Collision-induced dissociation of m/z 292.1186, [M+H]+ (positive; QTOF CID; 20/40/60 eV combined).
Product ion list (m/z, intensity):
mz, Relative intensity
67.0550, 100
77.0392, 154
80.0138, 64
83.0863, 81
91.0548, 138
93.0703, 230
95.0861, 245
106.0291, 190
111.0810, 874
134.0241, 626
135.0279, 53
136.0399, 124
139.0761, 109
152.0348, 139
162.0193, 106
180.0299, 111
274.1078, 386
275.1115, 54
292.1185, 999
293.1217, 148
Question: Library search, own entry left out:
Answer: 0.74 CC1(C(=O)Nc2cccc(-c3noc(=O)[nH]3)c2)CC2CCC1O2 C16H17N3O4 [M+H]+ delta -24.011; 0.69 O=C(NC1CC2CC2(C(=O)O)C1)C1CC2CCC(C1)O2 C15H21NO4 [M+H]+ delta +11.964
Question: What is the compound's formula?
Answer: C15H17NO5
Question: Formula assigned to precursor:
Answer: C15H18NO5+
Question: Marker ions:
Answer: 77.0392 = phenyl
Question: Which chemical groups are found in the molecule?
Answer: carboxylic acid, amide, phenol, benzene ring
Question: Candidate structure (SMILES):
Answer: CC1(C(=O)Nc2ccc(O)c(C(=O)O)c2)CC2CCC1O2
Question: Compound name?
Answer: 2-hydroxy-5-{2-methyl-7-oxabicyclo[2.2.1]heptane-2-amido}benzoic acid
